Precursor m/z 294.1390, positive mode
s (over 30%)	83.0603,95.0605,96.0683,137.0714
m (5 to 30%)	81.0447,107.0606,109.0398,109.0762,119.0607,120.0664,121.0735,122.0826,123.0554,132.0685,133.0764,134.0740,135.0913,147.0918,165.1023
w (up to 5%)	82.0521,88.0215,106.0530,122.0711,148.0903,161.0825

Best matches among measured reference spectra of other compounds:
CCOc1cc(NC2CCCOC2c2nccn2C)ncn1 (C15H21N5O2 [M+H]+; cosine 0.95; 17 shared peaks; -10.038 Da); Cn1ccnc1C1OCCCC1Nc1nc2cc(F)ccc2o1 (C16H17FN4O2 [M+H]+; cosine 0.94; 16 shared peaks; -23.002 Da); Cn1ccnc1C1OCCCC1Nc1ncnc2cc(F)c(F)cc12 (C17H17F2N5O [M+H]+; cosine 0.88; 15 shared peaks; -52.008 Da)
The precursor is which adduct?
[M+H]+
Possible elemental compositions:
C13H25ClNO2P (+2.0 ppm), C13H19N5OS (+2.4 ppm), C12H21ClFN3O2 (+3.7 ppm); 22 CHNOPSFCl formulas within 10 ppm
Neutral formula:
C13H19N5OS
Precursor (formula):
C13H20N5OS+
What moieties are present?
imidazole
Which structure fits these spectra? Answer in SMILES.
CCc1nsc(NC2CCCOC2c2nccn2C)n1
MS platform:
Bruker timsTOF Pro 2
Which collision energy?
60 eV
CCS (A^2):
165.1
